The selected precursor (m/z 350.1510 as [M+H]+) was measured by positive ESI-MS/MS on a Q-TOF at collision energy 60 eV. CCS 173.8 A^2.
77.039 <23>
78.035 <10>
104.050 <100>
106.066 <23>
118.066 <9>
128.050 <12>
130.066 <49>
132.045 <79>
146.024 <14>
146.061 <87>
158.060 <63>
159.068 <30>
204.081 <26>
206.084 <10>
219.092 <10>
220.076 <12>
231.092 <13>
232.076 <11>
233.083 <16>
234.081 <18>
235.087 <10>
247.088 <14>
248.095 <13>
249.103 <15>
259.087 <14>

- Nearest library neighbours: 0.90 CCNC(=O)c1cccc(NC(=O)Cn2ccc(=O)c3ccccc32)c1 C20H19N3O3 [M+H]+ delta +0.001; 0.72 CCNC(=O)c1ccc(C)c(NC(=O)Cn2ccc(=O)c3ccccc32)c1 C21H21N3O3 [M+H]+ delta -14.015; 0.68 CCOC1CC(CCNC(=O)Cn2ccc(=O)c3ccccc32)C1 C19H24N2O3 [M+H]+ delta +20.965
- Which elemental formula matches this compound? C20H19N3O3
- Calculate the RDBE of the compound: 13
- What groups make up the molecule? amide, benzene ring, pyridine
- Assigned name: N,N-dimethyl-3-[2-(4-oxo-1,4-dihydroquinolin-1-yl)acetamido]benzamide
- Report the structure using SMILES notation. CN(C)C(=O)c1cccc(NC(=O)Cn2ccc(=O)c3ccccc32)c1
